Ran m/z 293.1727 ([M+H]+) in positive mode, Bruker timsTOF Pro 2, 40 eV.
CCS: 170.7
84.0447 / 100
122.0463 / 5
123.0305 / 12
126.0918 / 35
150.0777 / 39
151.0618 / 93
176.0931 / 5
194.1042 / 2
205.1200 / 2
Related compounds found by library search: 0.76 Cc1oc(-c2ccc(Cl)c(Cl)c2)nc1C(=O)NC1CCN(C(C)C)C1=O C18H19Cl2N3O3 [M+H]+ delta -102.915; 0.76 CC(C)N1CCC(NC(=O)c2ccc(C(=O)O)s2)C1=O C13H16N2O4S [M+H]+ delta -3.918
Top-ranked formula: C13H20N6O2
What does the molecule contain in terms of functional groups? amide; lactam
Top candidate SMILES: CC(C)N1CCC(NC(=O)c2nc3n(n2)CCCN3)C1=O
Proper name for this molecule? N-[2-oxo-1-(propan-2-yl)pyrrolidin-3-yl]-4H,5H,6H,7H-[1,2,4]triazolo[1,5-a]pyrimidine-2-carboxamide
